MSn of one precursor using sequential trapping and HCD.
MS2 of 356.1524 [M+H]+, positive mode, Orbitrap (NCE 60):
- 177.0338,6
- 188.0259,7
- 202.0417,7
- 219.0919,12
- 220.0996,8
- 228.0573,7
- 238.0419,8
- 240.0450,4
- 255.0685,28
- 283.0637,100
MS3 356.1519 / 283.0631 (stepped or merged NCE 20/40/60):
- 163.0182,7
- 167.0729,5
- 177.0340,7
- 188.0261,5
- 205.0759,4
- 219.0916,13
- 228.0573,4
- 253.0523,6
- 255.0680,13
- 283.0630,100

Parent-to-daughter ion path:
C20H23ClN3O+, minus C4H11N gives C16H12ClN2O+
Which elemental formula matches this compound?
C20H22ClN3O
Chemotaxonomic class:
Organoheterocyclic compounds > Quinolines and derivatives > Aminoquinolines and derivatives
Identify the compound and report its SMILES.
CCN(CC)Cc1cc(Nc2ccnc3cc(Cl)ccc23)ccc1O
Name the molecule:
amodiaquine
